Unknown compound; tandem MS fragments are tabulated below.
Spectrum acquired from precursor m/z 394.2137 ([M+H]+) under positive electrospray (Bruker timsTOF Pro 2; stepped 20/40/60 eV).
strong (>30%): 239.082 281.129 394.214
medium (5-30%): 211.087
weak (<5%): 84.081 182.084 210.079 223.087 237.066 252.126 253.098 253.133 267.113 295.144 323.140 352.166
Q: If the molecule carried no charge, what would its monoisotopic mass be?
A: 393.2052
Q: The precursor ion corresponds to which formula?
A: C23H28N3O3+
Q: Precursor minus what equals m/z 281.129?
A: C6H11NO
Q: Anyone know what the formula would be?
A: C23H27N3O3
Q: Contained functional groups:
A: amide; methoxy; benzene ring; pyrrolidine; imidazole
Q: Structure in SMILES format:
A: c12ccccc1nc(-c1ccc(OCC(=O)N3CCCC3)c(OC)c1)n2CCC
